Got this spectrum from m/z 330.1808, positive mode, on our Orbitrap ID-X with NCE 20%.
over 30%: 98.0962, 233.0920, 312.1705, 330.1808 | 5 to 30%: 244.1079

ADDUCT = [M+H]+
NEUTRAL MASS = 329.1739
FORMULA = C18H23N3O3
SMILES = COc1ccc(C)cc1-n1cnc(C(=O)N2CCCC2(C)CO)c1
